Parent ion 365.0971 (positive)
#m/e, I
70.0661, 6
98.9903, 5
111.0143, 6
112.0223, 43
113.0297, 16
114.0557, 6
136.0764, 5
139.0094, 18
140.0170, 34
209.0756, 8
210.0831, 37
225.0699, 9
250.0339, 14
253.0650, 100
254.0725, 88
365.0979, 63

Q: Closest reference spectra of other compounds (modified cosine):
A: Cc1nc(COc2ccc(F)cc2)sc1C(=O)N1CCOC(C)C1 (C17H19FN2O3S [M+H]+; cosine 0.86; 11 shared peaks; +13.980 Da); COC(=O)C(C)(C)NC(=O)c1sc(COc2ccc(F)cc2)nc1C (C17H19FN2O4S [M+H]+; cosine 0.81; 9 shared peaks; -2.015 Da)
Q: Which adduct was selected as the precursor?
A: [M+H]+
Q: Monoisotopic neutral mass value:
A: 364.0893
Q: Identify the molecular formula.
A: C17H17FN2O4S
Q: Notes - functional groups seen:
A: carboxylic acid; amide; benzene ring; pyrrolidine; thiazole; aryl fluoride
Q: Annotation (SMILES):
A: Cc1nc(COc2ccc(F)cc2)sc1C(=O)N1CCCC1C(=O)O
Q: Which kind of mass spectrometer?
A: Bruker timsTOF Pro 2
Q: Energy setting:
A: 20/40/60 eV combined
Q: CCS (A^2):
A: 187.9
